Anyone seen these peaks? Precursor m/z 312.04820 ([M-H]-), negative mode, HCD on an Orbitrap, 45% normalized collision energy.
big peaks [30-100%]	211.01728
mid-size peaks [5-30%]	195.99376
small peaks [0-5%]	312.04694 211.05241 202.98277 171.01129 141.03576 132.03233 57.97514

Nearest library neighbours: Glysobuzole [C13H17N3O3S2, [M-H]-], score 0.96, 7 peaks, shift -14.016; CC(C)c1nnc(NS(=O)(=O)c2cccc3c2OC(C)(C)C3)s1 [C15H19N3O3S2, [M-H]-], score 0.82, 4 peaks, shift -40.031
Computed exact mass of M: 313.0555
Empirical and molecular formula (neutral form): C12H15N3O3S2
Major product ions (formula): 171.01129 C7H7O3S-
Identify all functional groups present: methoxy; sulfonamide; benzene ring
SMILES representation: COc1ccc(S(=O)(=O)Nc2nnc(C(C)C)s2)cc1
What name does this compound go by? N-(5-isopropyl-1,3,4-thiadiazol-2-yl)-4-methoxybenzenesulfonamide
